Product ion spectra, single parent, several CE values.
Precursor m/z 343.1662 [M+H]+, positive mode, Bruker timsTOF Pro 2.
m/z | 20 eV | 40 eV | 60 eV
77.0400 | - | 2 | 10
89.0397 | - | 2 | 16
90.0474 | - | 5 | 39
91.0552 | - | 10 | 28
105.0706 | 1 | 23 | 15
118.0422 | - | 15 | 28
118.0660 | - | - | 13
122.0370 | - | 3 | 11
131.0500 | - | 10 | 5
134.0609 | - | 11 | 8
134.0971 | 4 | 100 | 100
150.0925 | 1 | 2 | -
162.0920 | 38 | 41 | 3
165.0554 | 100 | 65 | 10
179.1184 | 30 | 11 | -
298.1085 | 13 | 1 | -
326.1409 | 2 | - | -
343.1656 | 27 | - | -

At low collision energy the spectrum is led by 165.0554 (C9H9O3+); at high energy, 134.0971 (C9H12N+) takes over.
- Which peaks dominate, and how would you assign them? 298.1085 C17H16NO4+, 179.1184 C10H15N2O+, 165.0554 C9H9O3+, 162.0920 C10H12NO+, 134.0971 C9H12N+, 134.0609 C8H8NO+, 131.0500 C9H7O+, 122.0370 C7H6O2+
- Give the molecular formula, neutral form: C19H22N2O4
- Give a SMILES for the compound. COc1cc(C)cc(C(=O)NCc2ccc(C(=O)N(C)C)cc2)c1O
